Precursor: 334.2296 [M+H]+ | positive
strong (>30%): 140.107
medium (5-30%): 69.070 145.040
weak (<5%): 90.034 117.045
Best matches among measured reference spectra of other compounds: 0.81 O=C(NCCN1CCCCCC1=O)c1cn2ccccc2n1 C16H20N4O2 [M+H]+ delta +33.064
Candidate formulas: C16H29F2N3O2 (-1.4 ppm), C19H28FN3O (+2.0 ppm), C11H27N9O3 (-4.1 ppm), C22H27N3 (+5.5 ppm); 13 CHNOPSFCl formulas within 10 ppm
Assigned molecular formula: C19H28FN3O
Determine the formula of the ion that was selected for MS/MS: C19H29FN3O+
2D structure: O=C(NCCN1CCC(Nc2ccccc2F)CC1)C1CCCC1
Instrument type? Bruker timsTOF Pro 2
Which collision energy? 60 eV
CCS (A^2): 188.1
